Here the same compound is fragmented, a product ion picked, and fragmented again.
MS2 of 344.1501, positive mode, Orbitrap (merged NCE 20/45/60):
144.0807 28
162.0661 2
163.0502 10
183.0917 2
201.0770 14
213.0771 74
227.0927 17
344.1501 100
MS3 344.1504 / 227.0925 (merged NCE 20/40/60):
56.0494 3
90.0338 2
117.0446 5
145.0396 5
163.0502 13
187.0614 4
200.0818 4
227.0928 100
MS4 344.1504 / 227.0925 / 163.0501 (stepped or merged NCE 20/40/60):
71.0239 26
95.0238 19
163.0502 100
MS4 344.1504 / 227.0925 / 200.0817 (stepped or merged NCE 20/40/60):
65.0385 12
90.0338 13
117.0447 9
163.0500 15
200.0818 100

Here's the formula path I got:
C20H18N5O+, minus C8H7N gives C12H11N4O+, minus CHN gives C11H10N3O+
Adduct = [M+H]+
Formula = C20H17N5O
Smiles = c1coc(-c2ccnc3nc(CCCc4c[nH]c5ccccc45)nn23)c1
